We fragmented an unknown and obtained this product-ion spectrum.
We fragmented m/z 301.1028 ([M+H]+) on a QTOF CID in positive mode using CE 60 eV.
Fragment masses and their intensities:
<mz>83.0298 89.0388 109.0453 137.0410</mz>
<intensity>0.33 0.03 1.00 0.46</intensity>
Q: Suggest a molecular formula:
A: C13H17FN2O3S
Q: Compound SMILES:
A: Cc1cccc(C(=O)N2CCCC(S(N)(=O)=O)C2)c1F
